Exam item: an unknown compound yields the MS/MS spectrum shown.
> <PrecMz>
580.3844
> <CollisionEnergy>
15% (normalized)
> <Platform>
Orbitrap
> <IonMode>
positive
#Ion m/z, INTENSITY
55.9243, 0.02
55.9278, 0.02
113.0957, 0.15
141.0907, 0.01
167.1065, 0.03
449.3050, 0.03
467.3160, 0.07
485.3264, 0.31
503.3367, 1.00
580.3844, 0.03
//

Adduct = [M+NH4]+
Neutral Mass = 562.3506
Precursor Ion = C32H54NO8+
Fragments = 503.3367 C30H47O6+; 485.3264 C30H45O5+; 113.0957 C7H13O+
Formula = C32H50O8
Rdbe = 8
Class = Cucurbitacins
Np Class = Terpenoids / Triterpenoids / Cucurbitane triterpenoids
Groups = ester, ketone, alcohol, steroid-type tetracycle
Smiles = CC(=O)OC(C)(C)CCC(=O)C(C)(O)C1C(O)CC2(C)C3CC=C4C(CC(O)C(O)C4(C)C)C3(C)C(=O)CC12C
Name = Cucurbitacin IIa
